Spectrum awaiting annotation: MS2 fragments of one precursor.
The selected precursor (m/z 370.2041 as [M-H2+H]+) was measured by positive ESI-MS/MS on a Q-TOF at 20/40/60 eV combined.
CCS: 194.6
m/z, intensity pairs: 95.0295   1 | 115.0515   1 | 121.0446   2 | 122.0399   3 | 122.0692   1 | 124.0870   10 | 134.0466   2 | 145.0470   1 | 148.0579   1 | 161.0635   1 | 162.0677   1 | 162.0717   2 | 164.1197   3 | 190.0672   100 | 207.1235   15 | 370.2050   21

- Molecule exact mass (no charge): 371.2121
- Precursor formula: C20H25FN5O+
- Fragment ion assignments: 207.1235 C10H15N4O+; 190.0672 C11H9FNO+; 124.0870 C6H10N3+
- Formula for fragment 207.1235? C10H15N4O+
- Identify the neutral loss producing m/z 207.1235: C10H10FN
- Molecular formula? C20H26FN5O
- Total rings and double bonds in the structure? 10
- Which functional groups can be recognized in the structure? amide; aniline nitrogen; benzene ring; pyrrolidine; aryl fluoride
- Enter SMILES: CC(C)(NC(=O)C1CCN(c2ccccc2F)C1)c1nnc2n1CCCC2
- Library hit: 1-(2-fluorophenyl)-N-(2-{5H,6H,7H,8H-[1,2,4]triazolo[4,3-a]pyridin-3-yl}propan-2-yl)pyrrolidine-3-carboxamide
